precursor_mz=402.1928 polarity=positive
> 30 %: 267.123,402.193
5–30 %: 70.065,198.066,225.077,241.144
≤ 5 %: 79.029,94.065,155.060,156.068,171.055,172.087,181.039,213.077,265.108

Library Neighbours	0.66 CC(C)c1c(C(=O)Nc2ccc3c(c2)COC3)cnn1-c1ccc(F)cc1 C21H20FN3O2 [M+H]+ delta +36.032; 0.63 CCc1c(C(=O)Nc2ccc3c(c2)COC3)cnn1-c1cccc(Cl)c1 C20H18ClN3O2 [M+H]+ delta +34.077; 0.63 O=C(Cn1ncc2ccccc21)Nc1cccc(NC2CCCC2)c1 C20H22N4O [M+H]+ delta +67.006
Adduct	[M+H]+
Formula	C23H23N5O2
Fragments	267.123 C15H15N4O+, 241.144 C14H17N4+, 225.077 C12H9N4O+, 198.066 C11H8N3O+, 70.065 C4H8N+
Diagnostic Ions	70.065 = pyrrolinium (proline/pyrrolidine immonium)
Name	3-(3-ACETYLPHENYL)-1-{3-[6-(PYRROLIDIN-1-YL)PYRIDAZIN-3-YL]PHENYL}UREA
Smiles	CC(=O)c1cccc(NC(=O)Nc2cccc(-c3ccc(N4CCCC4)nn3)c2)c1
Instrument	Orbitrap ID-X
Collision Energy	merged NCE 20/45/60
